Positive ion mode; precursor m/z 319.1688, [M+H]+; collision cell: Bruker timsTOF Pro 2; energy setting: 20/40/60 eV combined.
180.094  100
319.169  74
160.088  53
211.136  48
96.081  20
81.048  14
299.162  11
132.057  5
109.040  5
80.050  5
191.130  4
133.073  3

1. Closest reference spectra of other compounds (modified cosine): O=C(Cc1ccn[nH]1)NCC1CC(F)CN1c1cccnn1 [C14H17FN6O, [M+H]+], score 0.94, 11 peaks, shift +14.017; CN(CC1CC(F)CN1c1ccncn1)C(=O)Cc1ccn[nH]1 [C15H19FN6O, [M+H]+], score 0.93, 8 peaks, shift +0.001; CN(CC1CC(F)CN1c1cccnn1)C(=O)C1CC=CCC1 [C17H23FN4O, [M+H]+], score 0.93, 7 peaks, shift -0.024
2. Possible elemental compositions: C15H19FN6O (+3.4 ppm), C11H24F2N2O6 (+4.0 ppm), C16H27ClO4 (+5.5 ppm), C11H25ClF2N4O2 (-5.9 ppm), C14H23FN2O5 (+7.6 ppm); 32 CHNOPSFCl formulas within 10 ppm
3. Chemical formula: C15H19FN6O
4. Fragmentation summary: 211.136 C10H16FN4+, 180.094 C9H11FN3+, 96.081 C6H10N+
5. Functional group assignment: amide, pyrrolidine, pyrazole
6. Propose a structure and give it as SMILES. C(C1CC(F)CN1c1cccnn1)N(C)C(=O)Cc1ccn[nH]1
